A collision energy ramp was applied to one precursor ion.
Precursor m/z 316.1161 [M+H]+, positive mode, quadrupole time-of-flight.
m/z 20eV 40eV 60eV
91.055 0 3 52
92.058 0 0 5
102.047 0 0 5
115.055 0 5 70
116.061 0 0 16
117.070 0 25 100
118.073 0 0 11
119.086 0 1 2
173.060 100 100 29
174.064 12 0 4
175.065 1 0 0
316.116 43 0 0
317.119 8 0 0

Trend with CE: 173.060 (C11H9O2+) dominant early, 117.070 (C9H9+) dominant late.
- Formula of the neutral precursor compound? C15H16F3NO3
- Annotation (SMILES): C(=O)(NCCC(O)C(F)(F)F)c1cc2cc(C)c(C)cc2o1
